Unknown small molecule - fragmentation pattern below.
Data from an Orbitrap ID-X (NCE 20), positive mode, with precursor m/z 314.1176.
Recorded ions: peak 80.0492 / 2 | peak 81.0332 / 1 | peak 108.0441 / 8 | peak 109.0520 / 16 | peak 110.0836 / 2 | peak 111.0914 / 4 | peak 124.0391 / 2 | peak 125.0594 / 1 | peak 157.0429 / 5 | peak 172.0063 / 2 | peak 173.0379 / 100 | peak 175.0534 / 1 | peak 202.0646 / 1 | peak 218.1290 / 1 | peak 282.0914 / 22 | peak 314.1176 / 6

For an [M+H]+ ion, the uncharged species has mass 314.1176 - 1.0073 = 313.1103 Da.
Mass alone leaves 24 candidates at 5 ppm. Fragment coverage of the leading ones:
C12H17FN5O2P -0.2 ppm, 96%
C11H13F2N7O2 +1.4 ppm, 97%
C13H19N3O4S +2.2 ppm, 100%
C9H18F2N5O3P -3.9 ppm, 99%
Note: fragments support C13H19N3O4S best. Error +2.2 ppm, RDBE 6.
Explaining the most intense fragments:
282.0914 C12H16N3O3S+, loss of methanol (CH4O)
173.0379 C6H9N2O2S+, loss of C7H11NO2
157.0429 C6H9N2OS+, loss of C7H11NO3
111.0914 C6H11N2+, loss of C7H9NO4S
109.0520 C6H7NO+, loss of C7H13N2O3S
108.0441 C6H6NO+, loss of C7H14N2O3S
Structural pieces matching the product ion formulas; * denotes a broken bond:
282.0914 *C(CNS(=O)(=O)c1c(C)nn(C)c1C)c1ccco1
173.0379 *S(=O)(=O)c1c(C)nn(C)c1C
111.0914 *c1c(C)nn(C)c1C
109.0520 *NCC(*)c1ccco1
Our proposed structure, COC(CNS(=O)(=O)c1c(C)nn(C)c1C)c1ccco1, matches the formula C13H19N3O4S.
